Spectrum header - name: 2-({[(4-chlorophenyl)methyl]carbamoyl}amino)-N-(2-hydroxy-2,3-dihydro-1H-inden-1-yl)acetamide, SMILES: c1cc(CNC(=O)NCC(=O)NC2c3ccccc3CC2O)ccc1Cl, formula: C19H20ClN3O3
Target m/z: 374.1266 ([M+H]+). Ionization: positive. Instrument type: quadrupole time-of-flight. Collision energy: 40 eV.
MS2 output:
#M/Z, int, Annotation
103.0568, 9, C8H7+
105.0709, 9, C8H9+
115.0552, 48, C9H7+
132.0788, 6, 
133.0649, 100, C9H9O+
135.0713, 5, 
158.0535, 5, 
176.0686, 5, 
189.1029, 7, C11H13N2O+
193.0833, 5, 
